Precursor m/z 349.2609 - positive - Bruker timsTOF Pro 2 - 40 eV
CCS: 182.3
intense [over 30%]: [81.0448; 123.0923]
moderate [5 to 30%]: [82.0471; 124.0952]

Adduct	[M+H]+
Formula	C19H32N4O2
Fragments	123.0923 C7H11N2+, 81.0448 C4H5N2+
Smiles	CC(C)n1cc(CN2CCCN(C(=O)CCC3CCCO3)CC2)cn1
